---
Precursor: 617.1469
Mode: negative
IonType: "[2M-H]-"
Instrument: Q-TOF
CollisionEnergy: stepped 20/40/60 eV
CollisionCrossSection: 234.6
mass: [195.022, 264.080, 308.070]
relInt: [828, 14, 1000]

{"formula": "C15H16ClNO4", "fragments": "308.070 C15H15ClNO4-", "smiles": "O=C(O)C1COCCN1C(=O)C1CC1c1cccc(Cl)c1"}
